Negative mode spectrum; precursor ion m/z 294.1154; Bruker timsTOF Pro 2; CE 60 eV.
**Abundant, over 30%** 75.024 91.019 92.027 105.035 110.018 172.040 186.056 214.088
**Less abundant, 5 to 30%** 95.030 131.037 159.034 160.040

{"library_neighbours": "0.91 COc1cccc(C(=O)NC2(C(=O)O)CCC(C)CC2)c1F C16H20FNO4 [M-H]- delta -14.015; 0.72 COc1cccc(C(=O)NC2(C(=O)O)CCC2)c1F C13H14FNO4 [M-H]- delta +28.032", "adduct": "[M-H]-", "candidate_formulas": "C16H14FN5 (-2.2 ppm), C15H18FNO4 (+2.3 ppm), C13H23F2NS2 (-4.5 ppm), C18H17NO3 (+6.2 ppm); 27 CHNOPSFCl formulas within 10 ppm", "formula": "C15H18FNO4", "precursor_ion": "C15H17FNO4-", "fragments": "105.035 C7H5O-, 91.019 C6H3O-, 75.024 C6H3-", "rdbe": "7", "smiles": "COc1cccc(C(=O)NC2(C(=O)O)CCCCC2)c1F"}
